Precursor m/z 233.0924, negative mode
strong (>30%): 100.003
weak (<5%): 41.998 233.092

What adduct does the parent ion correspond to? [M-H]-
Exact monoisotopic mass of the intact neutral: 234.1004
From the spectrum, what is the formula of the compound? C12H14N2O3
Looking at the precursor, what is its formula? C12H13N2O3-
Peak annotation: 100.003 C3H2NO3-, 41.998 CNO-
Identify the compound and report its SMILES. O=C(O)CNC(=O)N1CCc2ccccc2C1
MS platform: Orbitrap ID-X
CE: NCE 20%
